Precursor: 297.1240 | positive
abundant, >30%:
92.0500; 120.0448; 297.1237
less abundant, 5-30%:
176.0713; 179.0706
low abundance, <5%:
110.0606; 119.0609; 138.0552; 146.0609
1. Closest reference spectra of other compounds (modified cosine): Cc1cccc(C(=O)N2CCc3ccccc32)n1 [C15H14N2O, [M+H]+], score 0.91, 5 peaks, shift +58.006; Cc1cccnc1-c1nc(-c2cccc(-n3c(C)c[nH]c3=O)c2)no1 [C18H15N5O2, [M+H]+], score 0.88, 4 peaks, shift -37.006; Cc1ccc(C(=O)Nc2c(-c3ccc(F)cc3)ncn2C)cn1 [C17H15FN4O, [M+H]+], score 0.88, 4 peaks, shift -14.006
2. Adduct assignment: [M+H]+
3. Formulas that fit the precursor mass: C17H16N2O3 (+2.1 ppm), C11H18F2N2O5 (-5.6 ppm), C8H21N6O2PS (-5.8 ppm), C12H25ClN2S2 (+6.6 ppm), C12H22FO5P (-7.3 ppm); 34 CHNOPSFCl formulas within 10 ppm
4. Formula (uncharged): C17H16N2O3
5. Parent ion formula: C17H17N2O3+
6. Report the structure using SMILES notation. C(=O)(OC)c1ccc2c(c1)CN(C(=O)c1ccc(C)cn1)C2
7. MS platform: Bruker timsTOF Pro 2
8. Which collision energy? 20 eV
9. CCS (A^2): 173.4
